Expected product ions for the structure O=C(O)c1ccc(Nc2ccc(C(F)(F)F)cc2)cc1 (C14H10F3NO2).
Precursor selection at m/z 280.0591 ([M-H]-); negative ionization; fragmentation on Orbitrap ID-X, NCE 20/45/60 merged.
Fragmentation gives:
(176.0498 0.024) = C13H6N-,
(196.0560 0.100) = C13H7FN-,
(214.0671 0.024) = C13H9FNO-,
(216.0626 0.046) = C13H8F2N-,
(236.0687 0.495) = C13H9F3N-,
(280.0579 1.000) = C14H9F3NO2-
